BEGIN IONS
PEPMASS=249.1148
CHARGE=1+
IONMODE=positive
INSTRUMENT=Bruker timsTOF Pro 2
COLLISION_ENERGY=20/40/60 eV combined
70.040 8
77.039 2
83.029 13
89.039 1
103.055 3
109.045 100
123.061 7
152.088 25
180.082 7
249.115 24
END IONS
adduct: [M+H]+
neutral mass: 248.1073
precursor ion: C12H14FN4O+
diagnostic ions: 109.045 = fluorobenzyl
formula: C12H13FN4O
rdbe: 8
groups: amide, benzene ring, aryl fluoride
smiles: CC(C(=O)NCc1ccccc1F)n1cncn1
